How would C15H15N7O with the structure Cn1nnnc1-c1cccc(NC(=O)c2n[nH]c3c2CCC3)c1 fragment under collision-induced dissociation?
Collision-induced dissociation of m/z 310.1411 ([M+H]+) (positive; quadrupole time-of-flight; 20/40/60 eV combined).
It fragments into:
abundant: 135.056 [C7H7N2O+]
less abundant: 77.040 [C6H5+] 159.056 267.125 310.142 [C15H16N7O+]
low abundance: 133.077
CCS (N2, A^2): 178.9
